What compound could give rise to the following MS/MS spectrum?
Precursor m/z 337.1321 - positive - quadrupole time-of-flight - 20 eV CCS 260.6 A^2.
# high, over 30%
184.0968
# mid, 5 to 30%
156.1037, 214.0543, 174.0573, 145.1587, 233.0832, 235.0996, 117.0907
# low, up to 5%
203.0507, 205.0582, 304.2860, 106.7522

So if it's [M+H]+, the molecule itself is 337.1321 - 1.0073 = 336.1248 Da.
How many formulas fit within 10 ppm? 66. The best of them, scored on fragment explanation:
C9H21N8O2PS +0.7 ppm, 95%
C17H21ClN2O3 +2.2 ppm, 93%
C11H22ClN6O2P +5.3 ppm, 94%
NOTE: C17H21ClN2O3 and C9H21N8O2PS tie on coverage -> reporting C17H21ClN2O3 (+2.2 ppm, RDBE 8)
Proposed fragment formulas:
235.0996 C13H16ClN2+, loss of C4H6O3
233.0832 C13H14ClN2+, loss of C4H8O3
184.0968 C9H14NO3+, loss of C8H8ClN
156.1037 C8H14NO2+, loss of C9H8ClNO
117.0907 C6H13O2+, loss of C11H9ClN2O
Fragment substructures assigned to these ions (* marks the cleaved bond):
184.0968 *C(=O)CN1CCCCC(OC)C1=O
156.1037 *CN1CCCCC(OC)C1=O
117.0907 *CCCC(OC)C(*)=O
The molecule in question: 1-[2-(5-chloro-2,3-dihydro-1H-isoindol-2-yl)-2-oxoethyl]-3-methoxyazepan-2-one (C17H21ClN2O3), SMILES COC1CCCCN(CC(=O)N2Cc3ccc(Cl)cc3C2)C1=O.
